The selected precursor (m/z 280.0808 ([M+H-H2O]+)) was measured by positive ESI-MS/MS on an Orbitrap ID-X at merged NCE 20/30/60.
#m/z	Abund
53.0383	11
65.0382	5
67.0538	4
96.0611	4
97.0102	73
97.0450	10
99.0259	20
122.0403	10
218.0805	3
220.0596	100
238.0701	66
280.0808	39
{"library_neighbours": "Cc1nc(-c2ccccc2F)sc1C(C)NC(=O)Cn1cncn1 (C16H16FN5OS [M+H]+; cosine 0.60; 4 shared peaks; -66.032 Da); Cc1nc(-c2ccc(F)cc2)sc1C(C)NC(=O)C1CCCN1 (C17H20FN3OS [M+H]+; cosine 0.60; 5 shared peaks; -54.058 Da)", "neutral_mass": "297.0842", "formula": "C12H16BNO5S", "fragments": "238.0701 C10H13BNO3S+; 220.0596 C10H11BNO2S+; 97.0102 C5H5S+", "rdbe": "6", "smiles": "O=C(O)CC1CCC(NC(=O)Cc2cccs2)B(O)O1", "name": "Vaborbactam"}
